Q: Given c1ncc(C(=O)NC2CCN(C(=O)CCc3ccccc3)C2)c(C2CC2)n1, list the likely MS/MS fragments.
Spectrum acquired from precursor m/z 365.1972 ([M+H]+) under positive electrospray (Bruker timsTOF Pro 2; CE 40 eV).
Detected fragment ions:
70.066/14;
77.039/3;
79.055/3;
91.055/11;
92.050/10;
93.034/2;
103.055/2;
105.070/58;
119.061/18;
120.045/6;
147.056/100;
149.071/7;
164.082/11;
166.098/4;
204.114/3;
216.114/4;
233.140/36
Collision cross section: 184.7
